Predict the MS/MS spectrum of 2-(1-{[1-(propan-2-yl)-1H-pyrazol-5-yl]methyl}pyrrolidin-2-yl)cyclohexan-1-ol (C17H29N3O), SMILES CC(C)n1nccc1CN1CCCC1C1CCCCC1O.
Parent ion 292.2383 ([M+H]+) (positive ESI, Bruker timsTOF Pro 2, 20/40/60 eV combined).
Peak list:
292.2389,100.0 "C17H30N3O+"
168.1388,8.0 "C10H18NO+"
150.1282,3.6 "C10H16N+"
123.0921,54.1 "C7H11N2+"
81.0452,96.2 "C4H5N2+"
CCS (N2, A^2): 170.7
